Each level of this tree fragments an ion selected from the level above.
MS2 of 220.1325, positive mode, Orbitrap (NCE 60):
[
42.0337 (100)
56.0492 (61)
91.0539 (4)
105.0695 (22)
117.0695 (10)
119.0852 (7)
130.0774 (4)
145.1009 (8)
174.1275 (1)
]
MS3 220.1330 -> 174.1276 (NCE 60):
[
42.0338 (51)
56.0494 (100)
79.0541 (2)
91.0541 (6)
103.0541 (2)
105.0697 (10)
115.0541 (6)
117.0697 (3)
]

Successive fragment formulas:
C13H18NO2+ -(CH2O2)-> C12H16N+
{"adduct": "[M+H]+", "formula": "C13H17NO2", "smiles": "Cc1ccc(C2(C(=O)O)CCNCC2)cc1"}
